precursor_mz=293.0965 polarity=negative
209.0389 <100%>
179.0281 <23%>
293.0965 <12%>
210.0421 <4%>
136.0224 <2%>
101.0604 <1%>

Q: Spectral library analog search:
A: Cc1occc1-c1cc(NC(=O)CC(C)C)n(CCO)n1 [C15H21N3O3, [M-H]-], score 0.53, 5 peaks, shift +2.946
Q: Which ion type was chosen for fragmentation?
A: [M-H]-
Q: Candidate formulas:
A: C14H18N2O3S (-0.1 ppm), C12H20F2N2S2 (+0.6 ppm), C12H20FO5P (+1.8 ppm), C14H16ClFN4 (-3.3 ppm), C11H19ClF4O2 (+9.5 ppm); 38 CHNOPSFCl formulas within 10 ppm
Q: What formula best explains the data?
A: C14H18N2O3S
Q: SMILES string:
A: Cc1c(C)sc2nc(COC(=O)CCCC)[nH]c(=O)c12
Q: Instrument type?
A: Bruker timsTOF Pro 2
Q: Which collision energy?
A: stepped 20/40/60 eV
Q: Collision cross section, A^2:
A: 171.1
